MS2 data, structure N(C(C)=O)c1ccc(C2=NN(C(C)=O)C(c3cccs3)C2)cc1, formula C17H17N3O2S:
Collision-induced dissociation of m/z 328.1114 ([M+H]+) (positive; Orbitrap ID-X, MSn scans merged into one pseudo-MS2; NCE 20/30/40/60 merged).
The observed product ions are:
'286.1010': 6 "C15H16N3OS+"
'269.0743': 6 "C15H13N2OS+"
'202.0973': 100 "C11H12N3O+"
'178.0862': 23
'160.0868': 60 "C9H10N3+"
'135.0438': 7
'134.0599': 6 "C8H8NO+"
'133.0759': 28 "C8H9N2+"
'116.0494': 7 "C8H6N+"
'106.0650': 19 "C7H8N+"
'92.0493': 13 "C6H6N+"
'65.0385': 8
